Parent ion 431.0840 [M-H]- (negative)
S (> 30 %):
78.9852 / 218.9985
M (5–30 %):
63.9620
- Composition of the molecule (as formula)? C21H21ClN2O4S
- Can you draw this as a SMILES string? c1(S(=O)(=O)CC(=O)N2CCOCC2)cn(Cc2ccc(Cl)cc2)c2ccccc12
- Which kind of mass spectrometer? Orbitrap ID-X
- Which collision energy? NCE 60%
